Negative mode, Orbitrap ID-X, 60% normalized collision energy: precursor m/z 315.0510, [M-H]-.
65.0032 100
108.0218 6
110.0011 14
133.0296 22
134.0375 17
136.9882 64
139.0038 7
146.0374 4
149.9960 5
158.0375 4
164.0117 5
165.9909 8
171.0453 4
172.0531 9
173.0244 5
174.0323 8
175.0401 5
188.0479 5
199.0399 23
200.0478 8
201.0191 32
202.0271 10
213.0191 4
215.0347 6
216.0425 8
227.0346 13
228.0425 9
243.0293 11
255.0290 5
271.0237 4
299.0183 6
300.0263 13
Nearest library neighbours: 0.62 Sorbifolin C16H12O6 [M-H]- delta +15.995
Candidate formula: C16H12O7
Note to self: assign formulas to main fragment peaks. 300.0263 C15H8O7-; 299.0183 C15H7O7-; 174.0323 C10H6O3-; 134.0375 C8H6O2-; 133.0296 C8H5O2-
NP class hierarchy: Shikimates and Phenylpropanoids > Flavonoids
What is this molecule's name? 6-Methoxyluteolin
Identify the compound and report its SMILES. COc1c(O)cc2oc(-c3ccc(O)c(O)c3)cc(=O)c2c1O
